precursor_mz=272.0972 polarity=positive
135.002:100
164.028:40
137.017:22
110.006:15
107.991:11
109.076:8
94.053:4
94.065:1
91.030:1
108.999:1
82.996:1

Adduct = [M+H]+
Candidate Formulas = C13H13N5S (+2.8 ppm), C8H19FN3O2PS (-7.5 ppm), C10H17N5S2 (-9.6 ppm); 24 CHNOPSFCl formulas within 10 ppm
Formula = C13H13N5S
Smiles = Cn1cnc2c1CCN(c1ncnc3ccsc13)C2
Name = 1-methyl-5-{thieno[3,2-d]pyrimidin-4-yl}-1H,4H,5H,6H,7H-imidazo[4,5-c]pyridine
Instrument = Bruker timsTOF Pro 2
Collision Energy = 60 eV
Ccs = 161.5
